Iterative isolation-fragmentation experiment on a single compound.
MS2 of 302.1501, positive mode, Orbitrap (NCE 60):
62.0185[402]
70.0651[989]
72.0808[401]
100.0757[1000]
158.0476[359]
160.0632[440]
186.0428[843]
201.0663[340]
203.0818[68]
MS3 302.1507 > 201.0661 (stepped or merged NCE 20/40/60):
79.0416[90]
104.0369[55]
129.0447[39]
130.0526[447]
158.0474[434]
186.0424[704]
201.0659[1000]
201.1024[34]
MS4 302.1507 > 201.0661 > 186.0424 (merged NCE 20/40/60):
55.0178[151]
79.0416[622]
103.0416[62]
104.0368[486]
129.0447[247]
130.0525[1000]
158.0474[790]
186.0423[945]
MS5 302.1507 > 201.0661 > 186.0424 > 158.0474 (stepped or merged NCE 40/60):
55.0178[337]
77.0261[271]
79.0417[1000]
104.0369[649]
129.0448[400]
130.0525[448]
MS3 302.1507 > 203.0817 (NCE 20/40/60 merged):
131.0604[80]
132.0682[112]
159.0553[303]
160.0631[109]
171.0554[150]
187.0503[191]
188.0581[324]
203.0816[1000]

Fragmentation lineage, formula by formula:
C16H20N3O3+ -(C5H11NO)-> C11H9N2O2+ -(CH3)-> C10H6N2O2+ -(CO)-> C9H6N2O+
C16H20N3O3+ -(C5H9NO)-> C11H11N2O2+
Q: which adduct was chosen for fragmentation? [M+H]+
Molecular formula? C16H19N3O3
Structure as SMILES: COc1ccc(NC(=O)C2CN(C)CCO2)c2cccnc12
